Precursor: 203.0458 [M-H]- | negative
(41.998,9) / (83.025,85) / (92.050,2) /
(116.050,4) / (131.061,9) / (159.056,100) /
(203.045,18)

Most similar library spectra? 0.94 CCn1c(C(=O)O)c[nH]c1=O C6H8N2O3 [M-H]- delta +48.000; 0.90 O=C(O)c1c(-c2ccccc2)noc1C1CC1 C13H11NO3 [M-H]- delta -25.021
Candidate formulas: C7H12ClF3O (+1.0 ppm), C6H12F3O2P (+1.8 ppm), C10H8N2O3 (-2.0 ppm), C5H9ClN6O (+2.2 ppm), C5H8F4N2O2 (+4.3 ppm); 6 CHNOPSFCl formulas within 5 ppm
Predicted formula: C10H8N2O3
What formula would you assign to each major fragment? 159.056 C9H7N2O-, 131.061 C8H7N2-, 83.025 C3H3N2O-, 41.998 CNO-
Which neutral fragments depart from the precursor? CO2 (carbon dioxide) to 159.056
Any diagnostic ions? 41.998 = cyanate
Which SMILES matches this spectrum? O=C(O)c1cccc(-n2cc[nH]c2=O)c1
Instrument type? Orbitrap ID-X, MSn scans merged into one pseudo-MS2
CE: stepped or merged NCE 20/30/40/60
